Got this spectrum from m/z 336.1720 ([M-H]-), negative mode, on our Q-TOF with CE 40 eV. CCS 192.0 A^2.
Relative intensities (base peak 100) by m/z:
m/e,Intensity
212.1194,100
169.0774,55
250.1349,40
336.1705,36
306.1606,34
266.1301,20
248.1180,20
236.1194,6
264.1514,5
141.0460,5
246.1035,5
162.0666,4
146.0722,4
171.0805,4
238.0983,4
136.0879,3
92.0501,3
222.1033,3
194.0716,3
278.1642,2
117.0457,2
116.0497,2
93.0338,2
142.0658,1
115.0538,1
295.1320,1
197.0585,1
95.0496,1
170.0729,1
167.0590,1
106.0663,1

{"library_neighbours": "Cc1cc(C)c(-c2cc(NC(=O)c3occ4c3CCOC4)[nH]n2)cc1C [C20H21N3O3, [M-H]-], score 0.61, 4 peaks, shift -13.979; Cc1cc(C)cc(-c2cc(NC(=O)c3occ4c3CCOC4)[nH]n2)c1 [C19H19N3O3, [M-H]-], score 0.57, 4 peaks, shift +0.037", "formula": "C20H23N3O2", "rdbe": "11", "smiles": "O=C(Nc1cc(CC2CC2)nn1-c1ccccc1)C1CC12CCOC2"}
